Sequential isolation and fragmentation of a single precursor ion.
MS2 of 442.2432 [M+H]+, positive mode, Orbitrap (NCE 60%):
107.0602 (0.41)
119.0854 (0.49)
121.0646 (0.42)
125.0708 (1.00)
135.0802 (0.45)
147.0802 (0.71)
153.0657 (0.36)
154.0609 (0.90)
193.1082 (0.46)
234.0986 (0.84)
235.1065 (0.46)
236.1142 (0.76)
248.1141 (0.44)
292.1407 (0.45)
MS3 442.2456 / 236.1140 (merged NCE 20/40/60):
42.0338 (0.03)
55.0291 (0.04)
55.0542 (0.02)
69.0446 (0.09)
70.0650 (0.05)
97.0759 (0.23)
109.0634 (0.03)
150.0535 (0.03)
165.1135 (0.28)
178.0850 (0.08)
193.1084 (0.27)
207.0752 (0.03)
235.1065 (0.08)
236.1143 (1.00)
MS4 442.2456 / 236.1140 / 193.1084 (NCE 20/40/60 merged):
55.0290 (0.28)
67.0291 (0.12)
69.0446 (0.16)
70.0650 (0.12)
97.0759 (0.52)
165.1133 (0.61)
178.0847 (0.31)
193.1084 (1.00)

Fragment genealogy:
C23H32N5O4+, minus C13H18O2 gives C10H14N5O2+, minus CHNO gives C9H13N4O+
FORMULA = C23H31N5O4
SMILES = Cc1ccc(C(C)C)c(OCC(O)Cn2c(N3CCCC3)nc3c2c(=O)[nH]c(=O)n3C)c1
